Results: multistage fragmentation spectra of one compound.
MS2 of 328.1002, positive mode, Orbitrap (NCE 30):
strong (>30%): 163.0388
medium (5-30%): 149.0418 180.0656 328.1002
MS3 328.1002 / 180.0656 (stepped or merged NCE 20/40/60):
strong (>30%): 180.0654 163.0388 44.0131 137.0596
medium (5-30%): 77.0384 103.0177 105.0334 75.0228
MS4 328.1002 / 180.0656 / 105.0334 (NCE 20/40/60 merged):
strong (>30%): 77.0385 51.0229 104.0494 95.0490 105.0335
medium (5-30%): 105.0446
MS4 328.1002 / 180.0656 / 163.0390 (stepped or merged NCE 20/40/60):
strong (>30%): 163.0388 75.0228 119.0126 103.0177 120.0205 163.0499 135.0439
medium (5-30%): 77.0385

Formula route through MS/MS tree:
C18H18NO3S+, minus C9H8S gives C9H10NO3+, minus C2H5NO2 gives C7H5O+
C18H18NO3S+, minus C9H8S gives C9H10NO3+, minus H3N gives C9H7O3+
{"adduct": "[M+H-H2O]+", "formula": "C18H19NO4S", "smiles": "COC(=O)c1ccc(C(=O)NCC2(O)CCCc3sccc32)cc1"}
